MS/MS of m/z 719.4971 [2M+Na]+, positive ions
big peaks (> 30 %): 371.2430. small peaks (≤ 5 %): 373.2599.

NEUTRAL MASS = 348.2525
FORMULA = C19H32N4O2
INSTRUMENT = Bruker timsTOF Pro 2
COLLISION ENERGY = 40 eV
CCS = 277.6
